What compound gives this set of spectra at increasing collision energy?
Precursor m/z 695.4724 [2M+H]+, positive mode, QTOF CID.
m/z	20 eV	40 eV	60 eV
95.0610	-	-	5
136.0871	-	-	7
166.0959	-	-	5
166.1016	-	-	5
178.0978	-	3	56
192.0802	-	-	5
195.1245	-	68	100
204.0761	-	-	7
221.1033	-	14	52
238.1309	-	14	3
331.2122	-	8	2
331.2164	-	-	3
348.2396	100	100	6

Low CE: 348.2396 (C18H30N5O2+) most intense. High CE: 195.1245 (C9H15N4O+) most intense.
FRAGMENTS	348.2396 C18H30N5O2+; 238.1309 C10H16N5O2+; 221.1033 C10H13N4O2+; 195.1245 C9H15N4O+; 178.0978 C9H12N3O+
FORMULA	C18H29N5O2
SMILES	Cn1cc(C2CN(C(=O)NC3CCCC(C)(C)C3)CC2C(N)=O)cn1
